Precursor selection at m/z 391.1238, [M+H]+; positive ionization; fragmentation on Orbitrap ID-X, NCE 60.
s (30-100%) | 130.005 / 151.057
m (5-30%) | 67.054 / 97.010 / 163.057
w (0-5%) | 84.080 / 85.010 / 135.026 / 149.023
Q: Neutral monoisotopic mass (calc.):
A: 390.1169
Q: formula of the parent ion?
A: C20H24ClN2O2S+
Q: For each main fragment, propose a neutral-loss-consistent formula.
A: 163.057 C10H11S+, 151.057 C9H11S+, 130.005 C5H5ClNO+, 97.010 C5H5S+, 67.054 C5H7+
Q: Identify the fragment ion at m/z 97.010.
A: C5H5S+
Q: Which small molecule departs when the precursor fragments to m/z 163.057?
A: C10H13ClN2O2
Q: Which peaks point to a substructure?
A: 84.080 = tetrahydropyridinium (piperidine type)
Q: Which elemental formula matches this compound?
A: C20H23ClN2O2S
Q: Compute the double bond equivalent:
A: 10
Q: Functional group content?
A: amide; pyridine; piperidine; thiophene; aryl chloride
Q: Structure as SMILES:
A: n1ccc(OC2CCN(C(=O)C3(c4cccs4)CCCC3)CC2)c(Cl)c1
